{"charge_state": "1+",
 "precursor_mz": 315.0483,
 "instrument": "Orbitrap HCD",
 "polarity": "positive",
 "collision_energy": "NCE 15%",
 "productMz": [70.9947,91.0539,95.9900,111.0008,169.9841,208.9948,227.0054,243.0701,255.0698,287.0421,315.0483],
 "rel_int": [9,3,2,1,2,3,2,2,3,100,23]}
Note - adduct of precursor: [M+H]+. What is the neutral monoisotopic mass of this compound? 314.0408. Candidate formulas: C13H10N6S2 (+0.6 ppm), C11H12FN4O2PS (+2.4 ppm), C12H6N6O5 (+3.4 ppm); 42 CHNOPSFCl formulas within 5 ppm. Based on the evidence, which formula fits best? C13H10N6S2. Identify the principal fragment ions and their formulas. 91.0539 C7H7+. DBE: 12. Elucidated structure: Cc1nnsc1-c1nn2c(Cc3ccccc3)nnc2s1.
